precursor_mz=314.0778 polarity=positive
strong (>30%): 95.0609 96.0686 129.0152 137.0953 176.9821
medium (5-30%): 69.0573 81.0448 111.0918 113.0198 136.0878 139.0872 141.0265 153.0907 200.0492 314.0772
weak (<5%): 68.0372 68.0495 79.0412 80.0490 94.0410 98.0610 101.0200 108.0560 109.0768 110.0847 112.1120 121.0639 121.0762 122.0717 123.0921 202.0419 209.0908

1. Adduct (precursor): [M+H]+
2. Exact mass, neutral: 313.0697
3. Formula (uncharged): C13H13F2N3O2S
4. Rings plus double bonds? 8
5. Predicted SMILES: CCc1cc(NS(=O)(=O)c2ccc(F)cc2F)nc(C)n1
6. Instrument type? Bruker timsTOF Pro 2
7. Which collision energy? 40 eV
8. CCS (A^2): 168.6
